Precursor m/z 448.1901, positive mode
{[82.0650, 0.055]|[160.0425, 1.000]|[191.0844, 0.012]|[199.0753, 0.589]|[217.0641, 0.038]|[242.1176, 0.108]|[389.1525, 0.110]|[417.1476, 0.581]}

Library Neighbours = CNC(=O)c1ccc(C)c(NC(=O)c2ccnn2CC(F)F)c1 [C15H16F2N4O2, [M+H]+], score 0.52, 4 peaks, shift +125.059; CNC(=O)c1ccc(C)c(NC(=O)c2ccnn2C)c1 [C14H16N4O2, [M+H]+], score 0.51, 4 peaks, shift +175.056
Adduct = [M+H]+
Candidate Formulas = C18H25F4N7S (0.0 ppm), C22H29N3O5S (+0.1 ppm), C17H30ClN7O3S (+2.0 ppm), C21H34ClNO5S (-4.0 ppm); 82 CHNOPSFCl formulas within 5 ppm
Formula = C22H29N3O5S
Fragments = 417.1476 C21H25N2O5S+; 389.1525 C20H25N2O4S+; 242.1176 C15H16NO2+; 199.0753 C13H11O2+; 160.0425 C6H10NO2S+
Smiles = CCc1ccc(-c2ccc(C(=O)N(CC(=O)NC)CC3CCN(S(C)(=O)=O)C3)o2)cc1
Instrument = Orbitrap ID-X
Collision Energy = NCE 20%
